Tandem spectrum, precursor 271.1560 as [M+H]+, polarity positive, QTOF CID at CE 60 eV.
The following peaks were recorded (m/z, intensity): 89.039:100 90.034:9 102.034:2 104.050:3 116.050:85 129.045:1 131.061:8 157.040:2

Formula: C15H18N4O
Smiles: CC(C)(C)Cc1nnc(NCc2cccc(C#N)c2)o1
Name: 3-({[5-(2,2-dimethylpropyl)-1,3,4-oxadiazol-2-yl]amino}methyl)benzonitrile
